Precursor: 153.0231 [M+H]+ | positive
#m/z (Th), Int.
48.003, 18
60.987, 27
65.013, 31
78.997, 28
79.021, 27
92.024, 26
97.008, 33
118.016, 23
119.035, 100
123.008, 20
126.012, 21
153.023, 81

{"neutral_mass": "152.0157", "formula": "C5H4N4S", "neutral_losses": "H2S (hydrogen sulfide) to 119.035", "rdbe": "6", "class": "Imidazopyrimidines / Purines and purine derivatives", "groups": "thiol, imidazole, pyrimidine", "name": "mercaptopurine", "smiles": "Sc1ncnc2nc[nH]c12", "instrument": "Orbitrap ID-X, MSn scans merged into one pseudo-MS2", "collision_energy": "merged NCE 20/40/45/60"}
